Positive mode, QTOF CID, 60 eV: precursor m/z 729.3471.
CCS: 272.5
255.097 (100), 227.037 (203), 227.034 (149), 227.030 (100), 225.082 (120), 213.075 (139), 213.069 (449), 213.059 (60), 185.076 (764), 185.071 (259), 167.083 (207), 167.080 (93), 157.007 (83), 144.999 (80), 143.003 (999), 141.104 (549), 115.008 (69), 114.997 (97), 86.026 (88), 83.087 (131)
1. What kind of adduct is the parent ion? [2M+H]+
2. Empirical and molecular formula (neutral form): C16H24N6O2S
3. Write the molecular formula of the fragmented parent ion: C32H49N12O4S2+
4. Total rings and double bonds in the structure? 8
5. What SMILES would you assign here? CC(C)(C)c1cc(NC(=O)CSc2nnnn2C2CCCCC2)on1
